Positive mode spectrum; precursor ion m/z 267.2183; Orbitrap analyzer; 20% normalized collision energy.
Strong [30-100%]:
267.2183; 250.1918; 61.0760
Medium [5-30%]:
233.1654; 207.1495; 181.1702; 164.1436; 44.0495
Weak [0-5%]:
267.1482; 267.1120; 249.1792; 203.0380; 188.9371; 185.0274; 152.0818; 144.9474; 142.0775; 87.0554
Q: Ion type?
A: [M+H]+
Q: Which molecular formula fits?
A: C14H26N4O
Q: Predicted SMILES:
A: C12CC3CC(CC(C3)C1(N)CNC(=O)NCCN)C2
